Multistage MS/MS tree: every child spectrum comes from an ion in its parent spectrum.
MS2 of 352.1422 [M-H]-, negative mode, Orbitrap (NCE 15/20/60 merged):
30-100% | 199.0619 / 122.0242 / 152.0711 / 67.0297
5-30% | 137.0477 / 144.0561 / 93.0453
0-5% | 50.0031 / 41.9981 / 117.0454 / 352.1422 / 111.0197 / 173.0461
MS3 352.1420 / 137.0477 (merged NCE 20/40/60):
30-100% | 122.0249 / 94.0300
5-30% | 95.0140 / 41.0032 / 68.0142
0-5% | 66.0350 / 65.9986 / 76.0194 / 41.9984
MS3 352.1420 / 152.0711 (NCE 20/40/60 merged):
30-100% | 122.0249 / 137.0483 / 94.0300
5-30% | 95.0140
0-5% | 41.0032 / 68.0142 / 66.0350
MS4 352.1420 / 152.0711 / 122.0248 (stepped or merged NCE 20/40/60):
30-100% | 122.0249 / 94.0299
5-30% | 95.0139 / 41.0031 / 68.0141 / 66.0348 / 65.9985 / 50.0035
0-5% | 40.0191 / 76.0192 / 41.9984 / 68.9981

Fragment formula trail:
C18H18N5O3-, minus C10H8N4O gives C8H10NO2-, minus C2H6 gives C6H4NO2-
{"formula": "C18H19N5O3", "smiles": "COc1ccc(OC)c(NC(=O)NCc2cccnc2-n2ccnc2)c1"}
